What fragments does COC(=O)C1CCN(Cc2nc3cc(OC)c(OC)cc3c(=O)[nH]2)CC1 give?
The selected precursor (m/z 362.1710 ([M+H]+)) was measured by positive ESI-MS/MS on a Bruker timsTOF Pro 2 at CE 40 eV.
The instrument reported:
- Weak (below 5%): 81.034 [C5H5O+]	189.066 [C10H9N2O2+]	192.065
- Medium (5-30%): 113.060 [C6H9O2+]	219.077 [C11H11N2O3+]
- Strong (above 30% of base peak): 156.103 [C8H14NO2+]
CCS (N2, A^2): 189.1
